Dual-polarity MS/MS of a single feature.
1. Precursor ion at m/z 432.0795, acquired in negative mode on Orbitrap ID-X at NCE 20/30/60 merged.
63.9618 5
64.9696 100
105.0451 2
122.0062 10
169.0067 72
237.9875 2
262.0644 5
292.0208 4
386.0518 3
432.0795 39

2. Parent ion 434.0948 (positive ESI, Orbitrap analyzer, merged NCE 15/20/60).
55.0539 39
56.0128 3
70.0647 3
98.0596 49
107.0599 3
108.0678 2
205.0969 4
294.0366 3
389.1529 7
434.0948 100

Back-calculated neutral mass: 433.0868 from 432.0795 as [M-H]-; 433.0875 from 434.0948 as [M+H]+.
Formula: C18H19N5O4S2
Fragments: from the [M-H]- precursor, 169.0067 C6H5N2O2S-, 64.9696 HO2S-, 63.9618 O2S-
Smiles: n1nc(-c2cc(S(=O)(=O)NCc3cccnc3)c(C)s2)oc1C(=O)N1CCCC1
Name: 2-METHYL-N-[(PYRIDIN-3-YL)METHYL]-5-[5-(PYRROLIDINE-1-CARBONYL)-1,3,4-OXADIAZOL-2-YL]THIOPHENE-3-SULFONAMIDE
